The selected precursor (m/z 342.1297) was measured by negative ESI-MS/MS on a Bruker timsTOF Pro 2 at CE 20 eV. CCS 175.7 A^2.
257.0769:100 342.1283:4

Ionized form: [M-H]-. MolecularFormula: C15H22FN3O3S. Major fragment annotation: 257.0769 C11H14FN2O2S-. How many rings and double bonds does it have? 6. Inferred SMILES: c1(F)cccc(S(=O)(=O)NC2CCCN(C(=O)NC(C)C)C2)c1.
